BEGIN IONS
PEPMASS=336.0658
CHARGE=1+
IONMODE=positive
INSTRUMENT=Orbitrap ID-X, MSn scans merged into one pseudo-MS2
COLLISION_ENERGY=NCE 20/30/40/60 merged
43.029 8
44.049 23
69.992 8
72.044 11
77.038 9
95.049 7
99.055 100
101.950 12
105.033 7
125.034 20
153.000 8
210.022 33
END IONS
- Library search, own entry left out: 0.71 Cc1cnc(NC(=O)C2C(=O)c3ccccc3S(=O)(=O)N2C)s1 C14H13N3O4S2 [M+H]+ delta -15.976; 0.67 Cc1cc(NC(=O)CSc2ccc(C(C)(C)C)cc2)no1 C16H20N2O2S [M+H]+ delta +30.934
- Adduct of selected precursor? [M+H]+
- Possible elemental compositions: C11H14FN3O6S (-0.6 ppm), C9H8F3N7O4 (-1.4 ppm), C20H11F2NS (+1.5 ppm), C14H13N3O5S (+2.8 ppm); 47 CHNOPSFCl formulas within 5 ppm
- Formula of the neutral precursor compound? C14H13N3O5S
- Identify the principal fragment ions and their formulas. 210.022 C9H8NO3S+, 125.034 C5H5N2O2+, 99.055 C4H7N2O+, 72.044 C3H6NO+, 44.049 C2H6N+
- Identify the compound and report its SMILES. Cc1cc(NC(=O)C2=C(O)c3ccccc3S(=O)(=O)N2C)no1
- Compound: isoxicam
